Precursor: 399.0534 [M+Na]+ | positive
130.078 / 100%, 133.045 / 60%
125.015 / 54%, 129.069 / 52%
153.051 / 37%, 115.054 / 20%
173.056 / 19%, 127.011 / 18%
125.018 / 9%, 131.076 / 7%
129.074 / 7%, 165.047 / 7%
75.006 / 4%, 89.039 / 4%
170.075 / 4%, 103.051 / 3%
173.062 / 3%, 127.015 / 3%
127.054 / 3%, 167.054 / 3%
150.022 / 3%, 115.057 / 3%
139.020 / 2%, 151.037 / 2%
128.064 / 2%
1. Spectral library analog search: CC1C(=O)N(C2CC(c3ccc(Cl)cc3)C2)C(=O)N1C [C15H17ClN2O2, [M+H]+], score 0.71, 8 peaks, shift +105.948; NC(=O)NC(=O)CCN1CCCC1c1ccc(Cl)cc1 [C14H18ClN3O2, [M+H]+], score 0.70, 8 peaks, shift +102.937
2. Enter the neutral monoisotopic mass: 376.0648
3. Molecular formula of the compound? C18H17ClN2O3S
4. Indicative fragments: 125.015 = chlorobenzyl
5. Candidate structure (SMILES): O=S(=O)(Cc1noc2ccccc12)NC(c1ccc(Cl)cc1)C1CC1
6. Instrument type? Bruker timsTOF Pro 2
7. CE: 60 eV
8. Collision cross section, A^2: 189.6
